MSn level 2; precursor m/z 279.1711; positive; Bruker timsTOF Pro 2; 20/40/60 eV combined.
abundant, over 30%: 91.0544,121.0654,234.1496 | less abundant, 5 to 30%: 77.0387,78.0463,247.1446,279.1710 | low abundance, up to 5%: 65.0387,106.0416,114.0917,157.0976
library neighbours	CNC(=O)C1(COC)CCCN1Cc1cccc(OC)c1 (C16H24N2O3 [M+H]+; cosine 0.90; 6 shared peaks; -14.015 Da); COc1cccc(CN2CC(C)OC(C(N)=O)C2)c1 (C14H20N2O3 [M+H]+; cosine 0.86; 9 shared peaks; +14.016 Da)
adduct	[M+H]+
candidate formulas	C15H22N2O3 (+2.8 ppm), C13H24F2N2S (+3.6 ppm), C15H25ClF2 (+9.1 ppm); 13 CHNOPSFCl formulas within 10 ppm
formula	C15H22N2O3
fragments	234.1496 C14H20NO2+; 121.0654 C8H9O+; 91.0544 C7H7+
smiles	COCC1(C(N)=O)CCCN1Cc1cccc(OC)c1
